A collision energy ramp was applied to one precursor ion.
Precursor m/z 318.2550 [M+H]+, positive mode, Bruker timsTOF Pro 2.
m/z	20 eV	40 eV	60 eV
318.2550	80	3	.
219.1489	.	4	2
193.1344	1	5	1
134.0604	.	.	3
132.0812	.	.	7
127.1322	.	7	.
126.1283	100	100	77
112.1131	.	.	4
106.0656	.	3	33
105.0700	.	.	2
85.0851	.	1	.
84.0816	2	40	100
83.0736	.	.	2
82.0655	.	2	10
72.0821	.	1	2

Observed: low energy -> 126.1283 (C8H16N+) base peak; high energy -> 84.0816 (C5H10N+) base peak.
1. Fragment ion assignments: 126.1283 C8H16N+, 106.0656 C7H8N+, 84.0816 C5H10N+
2. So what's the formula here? C19H31N3O
3. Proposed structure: CC(C)NC(=O)Cc1ccc(NC2CCN(C(C)C)CC2)cc1
4. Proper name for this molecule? N-(propan-2-yl)-2-(4-{[1-(propan-2-yl)piperidin-4-yl]amino}phenyl)acetamide
